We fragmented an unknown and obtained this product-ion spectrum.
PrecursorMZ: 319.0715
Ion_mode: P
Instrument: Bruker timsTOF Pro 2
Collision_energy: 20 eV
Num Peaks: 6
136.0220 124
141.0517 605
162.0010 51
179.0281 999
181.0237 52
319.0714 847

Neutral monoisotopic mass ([M+H]+): 319.0715 - 1.0073 = 318.0642 Da
Of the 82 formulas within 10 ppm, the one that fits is C16H12F2N2OS (+1.2 ppm, RDBE 11).
So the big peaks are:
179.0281 C8H7N2OS+, loss of C8H6F2
162.0010 C8H4NOS+, loss of C8H9F2N
141.0517 C8H7F2+, loss of C8H6N2OS
136.0220 C7H6NS+, loss of C9H7F2NO
Explained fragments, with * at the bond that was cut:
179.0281 *NC(=O)c1ccc2ncsc2c1
162.0010 *C(=O)c1ccc2ncsc2c1
141.0517 *C(C)c1cccc(F)c1F
136.0220 *c1ccc2ncsc2c1
The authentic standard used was N-[1-(2,3-difluorophenyl)ethyl]-1,3-benzothiazole-6-carboxamide, C16H12F2N2OS, SMILES CC(NC(=O)c1ccc2ncsc2c1)c1cccc(F)c1F.
